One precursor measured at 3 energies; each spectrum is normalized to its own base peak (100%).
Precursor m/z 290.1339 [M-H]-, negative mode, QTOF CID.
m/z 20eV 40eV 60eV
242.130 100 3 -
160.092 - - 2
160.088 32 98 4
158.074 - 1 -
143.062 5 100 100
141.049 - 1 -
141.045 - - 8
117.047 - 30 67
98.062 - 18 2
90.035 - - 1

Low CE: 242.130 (C14H16N3O-) most intense. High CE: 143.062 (C9H7N2-) most intense.
Exercise: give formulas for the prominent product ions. 242.130 C14H16N3O-; 160.088 C9H10N3-; 143.062 C9H7N2-; 117.047 C7H5N2-; 98.062 C5H8NO-
Which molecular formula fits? C15H21N3OS
Which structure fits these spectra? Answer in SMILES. CCC(CC(=O)NC(C)c1nc2ccccc2[nH]1)SC
